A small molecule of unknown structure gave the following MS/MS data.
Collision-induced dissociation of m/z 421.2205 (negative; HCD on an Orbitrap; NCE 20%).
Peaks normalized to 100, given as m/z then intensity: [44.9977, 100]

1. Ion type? [M+HCOO]-
2. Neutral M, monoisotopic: 376.2223
3. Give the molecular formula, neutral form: C18H28N6O3
4. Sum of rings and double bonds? 8
5. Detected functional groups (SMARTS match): alcohol, secondary amine, pyrrolidine, pyrazole, pyrimidine
6. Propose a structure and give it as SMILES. Cc1nn(CCO)c(C)c1CNC1CCN(c2cc(=O)n(C)c(=O)n2C)C1
